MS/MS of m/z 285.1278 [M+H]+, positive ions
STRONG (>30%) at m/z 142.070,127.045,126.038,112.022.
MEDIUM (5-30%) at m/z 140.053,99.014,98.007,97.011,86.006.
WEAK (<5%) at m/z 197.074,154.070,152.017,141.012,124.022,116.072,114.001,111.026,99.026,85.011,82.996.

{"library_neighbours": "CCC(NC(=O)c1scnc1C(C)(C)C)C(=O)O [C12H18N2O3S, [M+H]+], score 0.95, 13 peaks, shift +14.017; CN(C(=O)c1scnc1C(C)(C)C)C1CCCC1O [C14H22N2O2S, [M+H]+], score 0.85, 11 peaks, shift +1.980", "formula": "C13H20N2O3S", "groups": "carboxylic acid, amide, thiazole", "smiles": "CCCN(CC(=O)O)C(=O)c1scnc1C(C)(C)C", "instrument": "Bruker timsTOF Pro 2", "collision_energy": "60 eV", "ccs": "163.1"}
